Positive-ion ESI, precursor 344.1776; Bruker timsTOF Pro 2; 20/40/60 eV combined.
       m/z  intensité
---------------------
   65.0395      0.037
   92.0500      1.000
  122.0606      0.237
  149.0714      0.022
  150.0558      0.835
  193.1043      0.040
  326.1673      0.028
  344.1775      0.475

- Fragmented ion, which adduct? [M+H]+
- Best-fit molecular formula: C19H22FN3O2
- Give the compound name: 4-(3-fluorophenyl)-1-(3-methoxy-5-methylpyridine-2-carbonyl)-2-methylpiperazine
- Structure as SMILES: COc1cc(C)cnc1C(=O)N1CCN(c2cccc(F)c2)CC1C
